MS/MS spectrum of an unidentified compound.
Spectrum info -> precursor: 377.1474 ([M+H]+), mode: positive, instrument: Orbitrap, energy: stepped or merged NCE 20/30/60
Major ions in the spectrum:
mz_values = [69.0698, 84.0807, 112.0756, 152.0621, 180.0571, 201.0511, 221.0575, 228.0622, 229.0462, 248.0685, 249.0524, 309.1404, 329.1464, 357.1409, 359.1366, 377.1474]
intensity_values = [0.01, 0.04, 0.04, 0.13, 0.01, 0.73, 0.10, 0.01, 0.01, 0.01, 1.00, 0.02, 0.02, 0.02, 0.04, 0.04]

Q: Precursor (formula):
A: C20H20F3N2O2+
Q: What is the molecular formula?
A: C20H19F3N2O2
Q: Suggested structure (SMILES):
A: C1CCCC(NC(=O)c2ccccc2-c2ccc(C(F)(F)F)cc2)C(=O)N1
